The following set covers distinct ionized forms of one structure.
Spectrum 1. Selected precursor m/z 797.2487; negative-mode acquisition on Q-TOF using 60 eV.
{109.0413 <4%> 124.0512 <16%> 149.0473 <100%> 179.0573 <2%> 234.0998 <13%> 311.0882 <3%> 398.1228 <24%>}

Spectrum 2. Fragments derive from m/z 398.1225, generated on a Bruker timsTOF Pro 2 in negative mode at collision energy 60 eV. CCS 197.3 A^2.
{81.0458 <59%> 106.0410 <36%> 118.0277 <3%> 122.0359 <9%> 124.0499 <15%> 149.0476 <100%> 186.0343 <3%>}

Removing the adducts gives 399.1280 from 797.2487 as [2M-H]-, 399.1298 from 398.1225 as [M-H]-.
{"formula": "C17H17N7O5", "fragments": "from the [2M-H]- precursor, 234.0998 C10H12N5O2-, 149.0473 C6H5N4O-, 124.0512 C5H6N3O-, 109.0413 C5H5N2O-", "smiles": "Cn1cc(-c2nc(C3COCCN3C(=O)Nc3cccc([N+](=O)[O-])c3)no2)cn1"}
